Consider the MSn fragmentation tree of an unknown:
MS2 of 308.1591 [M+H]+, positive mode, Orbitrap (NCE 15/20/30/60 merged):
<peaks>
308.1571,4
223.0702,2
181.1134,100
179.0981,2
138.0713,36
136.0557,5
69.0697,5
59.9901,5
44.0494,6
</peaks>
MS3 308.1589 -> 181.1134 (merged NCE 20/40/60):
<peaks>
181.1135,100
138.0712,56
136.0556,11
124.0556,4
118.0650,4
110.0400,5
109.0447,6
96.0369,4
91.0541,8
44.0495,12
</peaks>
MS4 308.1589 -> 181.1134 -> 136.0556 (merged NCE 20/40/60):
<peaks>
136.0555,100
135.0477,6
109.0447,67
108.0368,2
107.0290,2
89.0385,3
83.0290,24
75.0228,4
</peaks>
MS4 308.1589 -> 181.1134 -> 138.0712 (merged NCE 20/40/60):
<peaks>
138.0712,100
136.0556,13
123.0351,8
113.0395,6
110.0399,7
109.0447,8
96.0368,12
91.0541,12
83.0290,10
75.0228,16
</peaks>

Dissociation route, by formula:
C16H23FN3S+ -(C6H9NS)-> C10H14FN2+ -(C2H7N)-> C8H7FN+
C16H23FN3S+ -(C6H9NS)-> C10H14FN2+ -(C2H5N)-> C8H9FN+
formula: C16H22FN3S
smiles: Fc1ccc(N2CCN(C(=S)NC3CCCC3)CC2)cc1
